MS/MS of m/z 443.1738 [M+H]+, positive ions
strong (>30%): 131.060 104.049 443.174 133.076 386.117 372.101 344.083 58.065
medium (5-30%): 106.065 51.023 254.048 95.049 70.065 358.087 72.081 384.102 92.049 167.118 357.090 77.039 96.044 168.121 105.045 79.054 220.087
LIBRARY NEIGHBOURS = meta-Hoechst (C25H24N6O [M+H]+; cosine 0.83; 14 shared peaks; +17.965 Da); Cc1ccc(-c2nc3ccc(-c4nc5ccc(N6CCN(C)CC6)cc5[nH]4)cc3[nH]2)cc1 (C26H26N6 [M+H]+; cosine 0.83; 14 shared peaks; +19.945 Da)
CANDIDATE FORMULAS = C17H33Cl2N4O3P (-0.5 ppm), C12H30ClF2N6O5P (-1.5 ppm), C25H23ClN6 (-1.7 ppm), C12H30ClF3N8S2 (-2.3 ppm), C14H27FN6O7S (+4.4 ppm); 111 CHNOPSFCl formulas within 5 ppm
FORMULA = C25H23ClN6
FRAGMENTS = 386.117 C22H17ClN5+, 372.101 C21H15ClN5+, 358.087 C20H13ClN5+, 344.083 C20H13ClN4+, 72.081 C4H10N+, 70.065 C4H8N+, 58.065 C3H8N+, 51.023 C4H3+
SMILES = CN1CCN(c2ccc3nc(-c4ccc5nc(-c6ccc(Cl)cc6)[nH]c5c4)[nH]c3c2)CC1
INSTRUMENT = Orbitrap ID-X, MSn scans merged into one pseudo-MS2
COLLISION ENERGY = NCE 20/40/60 merged
